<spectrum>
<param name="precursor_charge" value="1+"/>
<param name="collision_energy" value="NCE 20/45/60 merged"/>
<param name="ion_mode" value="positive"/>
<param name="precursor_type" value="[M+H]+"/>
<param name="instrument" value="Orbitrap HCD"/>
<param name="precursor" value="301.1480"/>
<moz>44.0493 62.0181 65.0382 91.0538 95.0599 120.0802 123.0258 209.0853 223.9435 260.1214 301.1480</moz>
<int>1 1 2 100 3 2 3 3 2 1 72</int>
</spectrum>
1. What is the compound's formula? C16H20N4S
2. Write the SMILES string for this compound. Cc1nsc(N2CC3CN(Cc4ccccc4)CC3C2)n1
